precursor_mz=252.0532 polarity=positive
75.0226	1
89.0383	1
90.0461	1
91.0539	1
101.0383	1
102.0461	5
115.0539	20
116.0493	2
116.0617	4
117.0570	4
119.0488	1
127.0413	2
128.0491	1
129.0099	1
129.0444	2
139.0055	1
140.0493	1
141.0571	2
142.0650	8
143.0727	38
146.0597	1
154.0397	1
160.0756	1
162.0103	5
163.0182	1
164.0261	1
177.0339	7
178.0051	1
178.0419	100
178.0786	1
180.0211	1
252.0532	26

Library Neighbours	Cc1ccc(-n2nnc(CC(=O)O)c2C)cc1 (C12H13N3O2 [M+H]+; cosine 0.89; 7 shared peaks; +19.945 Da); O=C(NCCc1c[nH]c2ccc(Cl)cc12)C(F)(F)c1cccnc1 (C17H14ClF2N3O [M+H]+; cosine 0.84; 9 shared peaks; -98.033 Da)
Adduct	[M+H]+
Candidate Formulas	C11H10ClN3O2 (-0.9 ppm), C8H14Cl2F3N (+1.5 ppm), C8H13NO6S (-1.7 ppm), C6H7F2N5O4 (-2.7 ppm), C7H11FN3O4P (-4.8 ppm); 12 CHNOPSFCl formulas within 5 ppm
Formula	C11H10ClN3O2
Smiles	Cc1c(CC(=O)O)nnn1-c1cccc(Cl)c1
Instrument	Orbitrap ID-X
Collision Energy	merged NCE 20/30/60
